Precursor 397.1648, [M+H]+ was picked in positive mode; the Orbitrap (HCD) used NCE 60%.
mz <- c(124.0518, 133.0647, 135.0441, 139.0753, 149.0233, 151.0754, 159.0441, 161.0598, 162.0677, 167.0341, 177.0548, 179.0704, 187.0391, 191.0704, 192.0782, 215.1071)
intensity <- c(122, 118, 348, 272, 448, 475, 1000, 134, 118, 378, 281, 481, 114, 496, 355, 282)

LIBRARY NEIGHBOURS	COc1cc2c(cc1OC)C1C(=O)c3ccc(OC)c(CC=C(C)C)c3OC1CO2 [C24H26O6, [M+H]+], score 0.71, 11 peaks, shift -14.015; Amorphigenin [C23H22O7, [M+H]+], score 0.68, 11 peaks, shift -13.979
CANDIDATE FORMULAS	C23H24O6 (+0.6 ppm), C16H30ClFN4S2 (-2.3 ppm), C12H17F5N10 (+4.4 ppm); 64 CHNOPSFCl formulas within 5 ppm
FORMULA	C23H24O6
FRAGMENTS	215.1071 C14H15O2+; 192.0782 C11H12O3+; 191.0704 C11H11O3+; 179.0704 C10H11O3+; 159.0441 C10H7O2+; 151.0754 C9H11O2+; 149.0233 C8H5O3+; 135.0441 C8H7O2+
RDBE	12
NP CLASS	Shikimates and Phenylpropanoids; Isoflavonoids
GROUPS	ketone; methoxy; benzene ring
SMILES	COc1cc2c(cc1OC)C1C(=O)c3ccc4c(c3OC1CO2)CC(C(C)C)O4
NAME	Dihydrorotenone
